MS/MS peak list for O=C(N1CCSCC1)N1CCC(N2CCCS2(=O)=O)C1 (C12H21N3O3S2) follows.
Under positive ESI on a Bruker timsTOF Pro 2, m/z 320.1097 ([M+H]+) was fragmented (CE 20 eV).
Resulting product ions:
Big peaks [> 30 %] | 320.111 [C12H22N3O3S2+] 217.065 [C8H13N2O3S+]
Mid-size peaks [5–30 %] | 189.033 [C6H9N2O3S+] 174.059 [C7H12NO2S+] 130.033 [C5H8NOS+]
